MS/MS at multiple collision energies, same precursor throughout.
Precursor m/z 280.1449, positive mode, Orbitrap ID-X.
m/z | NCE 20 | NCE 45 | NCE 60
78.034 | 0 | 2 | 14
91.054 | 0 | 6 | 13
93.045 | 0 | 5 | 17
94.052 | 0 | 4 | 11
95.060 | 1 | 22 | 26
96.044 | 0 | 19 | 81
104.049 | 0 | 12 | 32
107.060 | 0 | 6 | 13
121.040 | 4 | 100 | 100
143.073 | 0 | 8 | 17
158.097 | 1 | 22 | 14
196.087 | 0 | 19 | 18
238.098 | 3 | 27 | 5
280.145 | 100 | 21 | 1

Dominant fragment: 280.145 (C17H18N3O+) at low energy, 121.040 (C6H5N2O+) at high energy.
- Selected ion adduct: [M+H]+
- Assigned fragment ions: 238.098 C14H12N3O+, 121.040 C6H5N2O+, 107.060 C6H7N2+, 95.060 C5H7N2+, 94.052 C5H6N2+, 93.045 C5H5N2+, 78.034 C5H4N+
- Elemental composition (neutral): C17H17N3O
- Structure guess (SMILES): CCCc1c(-c2ccccc2)[nH]n(-c2ccccn2)c1=O
